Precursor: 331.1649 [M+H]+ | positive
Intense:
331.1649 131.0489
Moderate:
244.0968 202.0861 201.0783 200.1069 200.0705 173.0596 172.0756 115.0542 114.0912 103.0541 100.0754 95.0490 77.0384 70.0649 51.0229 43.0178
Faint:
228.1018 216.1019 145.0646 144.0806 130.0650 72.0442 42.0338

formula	C18H22N2O4
fragments	244.0968 C14H14NO3+; 173.0596 C11H9O2+; 131.0489 C9H7O+; 114.0912 C6H12NO+; 103.0541 C8H7+
smiles	CC(=O)C1=C(O)C(=O)N(CCN2CCOCC2)C1c1ccccc1
name	4-Acetyl-3-hydroxy-1-(2-morpholin-4-yl-ethyl)-5-phenyl-1,5-dihydro-pyrrol-2-one
instrument	Orbitrap ID-X, MSn scans merged into one pseudo-MS2
collision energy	merged NCE 20/40/45/60
